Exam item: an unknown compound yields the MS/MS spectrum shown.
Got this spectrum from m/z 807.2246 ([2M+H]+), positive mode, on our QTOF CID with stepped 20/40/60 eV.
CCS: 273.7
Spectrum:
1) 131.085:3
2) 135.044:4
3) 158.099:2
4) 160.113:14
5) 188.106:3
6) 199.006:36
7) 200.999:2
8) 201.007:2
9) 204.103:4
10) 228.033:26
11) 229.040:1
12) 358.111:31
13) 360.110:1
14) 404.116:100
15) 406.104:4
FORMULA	C20H21NO6S
SMILES	O=C(O)C1(c2ccccc2)CCN(S(=O)(=O)c2ccc3c(c2)OCCO3)CC1
NAME	1-(2,3-dihydro-1,4-benzodioxine-6-sulfonyl)-4-phenylpiperidine-4-carboxylic acid
